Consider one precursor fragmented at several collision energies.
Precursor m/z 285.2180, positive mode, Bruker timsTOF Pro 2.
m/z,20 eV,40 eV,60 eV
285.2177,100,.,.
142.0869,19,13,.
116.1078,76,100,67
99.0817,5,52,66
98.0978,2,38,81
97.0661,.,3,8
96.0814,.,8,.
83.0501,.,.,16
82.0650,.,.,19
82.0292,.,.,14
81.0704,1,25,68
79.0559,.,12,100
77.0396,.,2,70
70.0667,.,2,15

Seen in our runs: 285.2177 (C15H29N2O3+) tops the low-energy scan, 79.0559 (C6H7+) tops the high-energy scan.
Adduct	[M+H]+
Fragments	142.0869 C7H12NO2+; 116.1078 C6H14NO+; 99.0817 C6H11O+; 98.0978 C6H12N+; 83.0501 C5H7O+; 82.0650 C5H8N+; 82.0292 C4H4NO+; 81.0704 C6H9+
Formula	C15H28N2O3
Smiles	CC(C)(C)OC1CC(NC(=O)N2CCC(CCO)C2)C1
